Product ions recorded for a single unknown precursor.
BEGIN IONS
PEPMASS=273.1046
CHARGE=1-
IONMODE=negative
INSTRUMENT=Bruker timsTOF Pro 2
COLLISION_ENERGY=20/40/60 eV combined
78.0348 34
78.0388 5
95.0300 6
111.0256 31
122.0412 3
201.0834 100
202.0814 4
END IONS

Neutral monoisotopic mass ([M-H]-): 273.1046 + 1.0073 = 274.1119 Da
formula_candidates=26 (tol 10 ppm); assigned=C15H15FN2O2; error=+0.4 ppm; rdbe=9
Going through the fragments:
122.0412 C7H5FN-, loss of C8H9NO2
111.0256 C6H4FO-, loss of C9H10N2O
95.0300 C6H4F-, loss of C9H10N2O2
78.0348 C5H4N-, loss of C10H10FNO2
The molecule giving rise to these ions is CC(Oc1ccc(F)cc1)C(=O)NCc1ccncc1 (C15H15FN2O2).
